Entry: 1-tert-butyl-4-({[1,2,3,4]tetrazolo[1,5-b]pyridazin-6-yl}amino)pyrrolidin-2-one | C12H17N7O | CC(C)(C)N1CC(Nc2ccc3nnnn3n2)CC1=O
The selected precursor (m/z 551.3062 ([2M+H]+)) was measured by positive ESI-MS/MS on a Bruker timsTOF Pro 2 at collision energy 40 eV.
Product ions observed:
84.0449 38 C4H6NO+
109.0518 8
137.0577 44 C4H5N6+
140.1077 100 C8H14NO+
163.0617 3
220.0945 9 C8H10N7O+
276.1563 60 C12H18N7O+
CCS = 220.2
